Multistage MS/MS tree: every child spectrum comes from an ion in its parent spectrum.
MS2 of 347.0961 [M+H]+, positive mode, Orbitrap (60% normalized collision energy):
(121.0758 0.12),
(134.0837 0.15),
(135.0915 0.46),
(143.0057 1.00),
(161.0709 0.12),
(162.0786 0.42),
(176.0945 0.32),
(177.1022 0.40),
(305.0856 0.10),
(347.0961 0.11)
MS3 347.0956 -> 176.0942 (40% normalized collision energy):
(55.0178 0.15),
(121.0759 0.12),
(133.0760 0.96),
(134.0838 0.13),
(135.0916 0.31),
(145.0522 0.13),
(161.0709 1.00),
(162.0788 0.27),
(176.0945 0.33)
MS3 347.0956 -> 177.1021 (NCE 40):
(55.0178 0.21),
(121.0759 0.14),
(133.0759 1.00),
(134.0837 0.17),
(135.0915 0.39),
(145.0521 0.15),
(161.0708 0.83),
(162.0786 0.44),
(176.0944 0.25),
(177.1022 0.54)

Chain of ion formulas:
C18H17ClFN2O2+ -(C8H5ClFO)-> C10H12N2O+
C18H17ClFN2O2+ -(C8H4ClFO)-> C10H13N2O+
Q: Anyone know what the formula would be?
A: C18H16ClFN2O2
Q: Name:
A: 2-(2-CHLORO-6-FLUOROPHENYL)-N-(1-METHYL-2-OXO-1,2,3,4-TETRAHYDROQUINOLIN-6-YL)ACETAMIDE
Q: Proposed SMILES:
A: CN1C(=O)CCc2cc(NC(=O)Cc3c(F)cccc3Cl)ccc21
